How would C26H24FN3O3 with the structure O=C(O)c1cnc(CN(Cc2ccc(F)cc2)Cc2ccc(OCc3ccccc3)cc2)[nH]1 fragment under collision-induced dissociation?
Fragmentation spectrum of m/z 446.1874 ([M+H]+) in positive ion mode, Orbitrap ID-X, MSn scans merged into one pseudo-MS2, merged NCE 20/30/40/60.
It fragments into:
strong (>30%): 91.0542 [C7H7+] 65.0386 [C5H5+] 197.0963 [C14H13O+]
medium (5-30%): 160.0871
weak (<5%): 51.0230 63.0229 [C5H3+] 134.0839 359.1270 148.0506 [C7H6N3O+] 239.1339 41.0387
